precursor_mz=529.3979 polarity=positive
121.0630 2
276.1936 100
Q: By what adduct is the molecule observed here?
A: [2M+Na]+
Q: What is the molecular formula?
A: C15H27NO2
Q: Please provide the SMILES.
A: CCC1CC(C)CN1C(=O)CC1(O)CCCCC1
Q: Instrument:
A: Bruker timsTOF Pro 2
Q: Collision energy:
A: 60 eV
Q: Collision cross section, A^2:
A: 241.5
